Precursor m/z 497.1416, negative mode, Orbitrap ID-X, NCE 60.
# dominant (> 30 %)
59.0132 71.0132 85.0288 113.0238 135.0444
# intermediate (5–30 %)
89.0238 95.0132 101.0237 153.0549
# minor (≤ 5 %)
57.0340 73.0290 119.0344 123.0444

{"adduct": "[M+Cl]-", "formula": "C20H30O12", "name": "Verbasoside", "smiles": "CC1OC(OC2C(O)C(CO)OC(OCCc3ccc(O)c(O)c3)C2O)C(O)C(O)C1O", "reported_from": "Rehmannia glutinosa, Barleria strigosa, Phyla dulcis, Lippia alba and others"}
